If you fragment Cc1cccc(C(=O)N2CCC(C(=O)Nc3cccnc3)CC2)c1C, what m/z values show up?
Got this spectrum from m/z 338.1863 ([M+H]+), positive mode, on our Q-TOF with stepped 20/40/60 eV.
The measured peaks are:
strong (>30%): 133.065 [C9H9O+] 105.070 [C8H9+]
medium (5-30%): 338.187 [C20H24N3O2+] 103.054 [C8H7+] 79.054 [C6H7+] 77.039 [C6H5+]
Ion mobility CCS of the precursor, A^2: 183.2
